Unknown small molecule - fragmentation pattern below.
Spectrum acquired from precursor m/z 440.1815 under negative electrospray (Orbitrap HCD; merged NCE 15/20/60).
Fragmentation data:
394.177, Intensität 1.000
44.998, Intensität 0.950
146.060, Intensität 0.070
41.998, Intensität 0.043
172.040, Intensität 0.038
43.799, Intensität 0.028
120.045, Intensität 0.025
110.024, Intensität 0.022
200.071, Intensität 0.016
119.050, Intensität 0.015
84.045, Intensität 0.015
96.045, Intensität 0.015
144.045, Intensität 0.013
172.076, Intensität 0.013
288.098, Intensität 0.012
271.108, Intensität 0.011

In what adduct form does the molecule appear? [M+HCOO]-. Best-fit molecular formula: C22H25N3O4. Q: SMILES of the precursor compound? O=C(NC1CCN(C(=O)c2ccoc2)CC1)C1CCCN1C(=O)c1ccccc1.
